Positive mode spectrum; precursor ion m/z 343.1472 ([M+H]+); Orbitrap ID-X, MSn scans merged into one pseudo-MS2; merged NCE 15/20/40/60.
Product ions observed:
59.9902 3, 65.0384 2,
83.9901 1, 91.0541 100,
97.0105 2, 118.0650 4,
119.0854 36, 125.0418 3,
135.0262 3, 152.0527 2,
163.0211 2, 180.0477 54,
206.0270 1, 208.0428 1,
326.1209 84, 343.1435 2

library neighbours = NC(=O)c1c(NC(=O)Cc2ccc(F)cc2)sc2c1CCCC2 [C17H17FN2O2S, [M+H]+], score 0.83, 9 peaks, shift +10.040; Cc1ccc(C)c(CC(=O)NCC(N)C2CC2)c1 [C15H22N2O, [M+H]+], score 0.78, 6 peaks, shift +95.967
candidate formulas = C9H20F2N8O2S (+0.4 ppm), C19H22N2O2S (-0.8 ppm), C11H26N4O4S2 (+1.1 ppm), C14H25F3N2S2 (-3.5 ppm); 30 CHNOPSFCl formulas within 5 ppm
formula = C19H22N2O2S
smiles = C1CCc2sc(NC(=O)C(CC)c3ccccc3)c(C(N)=O)c2C1
name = 2-[(2-phenylbutanoyl)amino]-4,5,6,7-tetrahydro-1-benzothiophene-3-carboxamide
